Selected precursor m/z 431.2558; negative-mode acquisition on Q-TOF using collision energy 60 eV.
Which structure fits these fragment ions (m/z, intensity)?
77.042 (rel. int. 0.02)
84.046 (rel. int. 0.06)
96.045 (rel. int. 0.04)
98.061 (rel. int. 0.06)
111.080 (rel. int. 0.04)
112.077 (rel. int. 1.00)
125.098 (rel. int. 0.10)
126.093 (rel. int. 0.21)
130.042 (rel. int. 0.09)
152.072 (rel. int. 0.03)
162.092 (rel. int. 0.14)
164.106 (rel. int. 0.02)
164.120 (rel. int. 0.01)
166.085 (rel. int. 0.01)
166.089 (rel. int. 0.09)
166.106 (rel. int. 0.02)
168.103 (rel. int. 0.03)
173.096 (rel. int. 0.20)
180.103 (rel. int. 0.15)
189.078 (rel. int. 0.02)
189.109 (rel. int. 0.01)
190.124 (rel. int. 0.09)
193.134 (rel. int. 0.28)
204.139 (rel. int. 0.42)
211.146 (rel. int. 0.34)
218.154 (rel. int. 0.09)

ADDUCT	[M+HCOO]-
FRAGMENTS	211.146 C11H19N2O2-, 204.139 C13H18NO-, 112.077 C6H10NO-
FORMULA	C23H34N2O3
RDBE	8
SMILES	CC(C)C(CC(=O)N1CCC(O)(CNC(=O)C2(C)CCC2)C1)c1ccccc1
